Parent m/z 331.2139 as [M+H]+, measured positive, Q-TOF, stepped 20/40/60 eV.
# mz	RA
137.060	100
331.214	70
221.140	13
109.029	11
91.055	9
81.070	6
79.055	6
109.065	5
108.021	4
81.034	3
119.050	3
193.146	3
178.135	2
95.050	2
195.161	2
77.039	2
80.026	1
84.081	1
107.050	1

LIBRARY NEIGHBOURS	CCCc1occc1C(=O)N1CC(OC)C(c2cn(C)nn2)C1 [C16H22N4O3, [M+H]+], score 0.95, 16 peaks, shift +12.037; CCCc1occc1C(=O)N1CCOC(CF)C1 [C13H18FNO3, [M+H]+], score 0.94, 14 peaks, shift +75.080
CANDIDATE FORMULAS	C18H26N4O2 (+3.2 ppm), C12H28F2N4O4 (-3.8 ppm), C15H30N4O2S (-7.0 ppm), C15H27F5N2 (-8.5 ppm); 19 CHNOPSFCl formulas within 10 ppm
FORMULA	C18H26N4O2
FRAGMENTS	221.140 C11H17N4O+, 137.060 C8H9O2+, 109.065 C7H9O+, 109.029 C6H5O2+, 91.055 C7H7+, 81.070 C6H9+, 81.034 C5H5O+, 79.055 C6H7+
RDBE	8
SMILES	CCCc1occc1C(=O)N1CCCCC1c1n[nH]c(C(C)C)n1
NAME	2-[5-(propan-2-yl)-1H-1,2,4-triazol-3-yl]-1-(2-propylfuran-3-carbonyl)piperidine
